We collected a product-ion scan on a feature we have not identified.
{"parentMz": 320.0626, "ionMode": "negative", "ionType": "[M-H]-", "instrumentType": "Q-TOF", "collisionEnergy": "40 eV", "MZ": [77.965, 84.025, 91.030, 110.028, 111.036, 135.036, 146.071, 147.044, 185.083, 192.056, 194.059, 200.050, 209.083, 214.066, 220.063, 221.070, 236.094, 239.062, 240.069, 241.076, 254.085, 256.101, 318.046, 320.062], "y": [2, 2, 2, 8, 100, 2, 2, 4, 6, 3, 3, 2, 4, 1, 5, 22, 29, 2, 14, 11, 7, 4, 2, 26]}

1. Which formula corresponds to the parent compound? C13H12FN5O2S
2. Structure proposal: Cc1nn(C)c2ncc(S(=O)(=O)Nc3ccc(F)cn3)cc12
